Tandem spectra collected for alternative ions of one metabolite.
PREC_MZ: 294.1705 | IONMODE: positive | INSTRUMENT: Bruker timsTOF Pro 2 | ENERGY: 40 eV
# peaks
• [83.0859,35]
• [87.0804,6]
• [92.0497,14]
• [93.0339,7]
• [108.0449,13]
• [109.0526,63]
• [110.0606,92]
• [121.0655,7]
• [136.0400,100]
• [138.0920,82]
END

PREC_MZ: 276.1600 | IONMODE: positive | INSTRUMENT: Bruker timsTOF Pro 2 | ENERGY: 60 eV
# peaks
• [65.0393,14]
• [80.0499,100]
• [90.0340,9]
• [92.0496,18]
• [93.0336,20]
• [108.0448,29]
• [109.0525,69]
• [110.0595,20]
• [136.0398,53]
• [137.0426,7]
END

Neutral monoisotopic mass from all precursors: 293.1632 from 294.1705 as [M+H]+, 293.1633 from 276.1600 as [M+H-H2O]+.
- Neutral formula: C16H23NO4
- Which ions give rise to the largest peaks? from the [M+H]+ precursor, 138.0920 C8H12NO+; 136.0400 C7H6NO2+; 110.0606 C6H8NO+; 109.0526 C6H7NO+; 83.0859 C6H11+
- Structure, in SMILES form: CCOc1ccccc1NC(=O)CC(CC)(CC)C(=O)O
- Proper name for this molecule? 3-[(2-ethoxyphenyl)carbamoyl]-2,2-diethylpropanoic acid
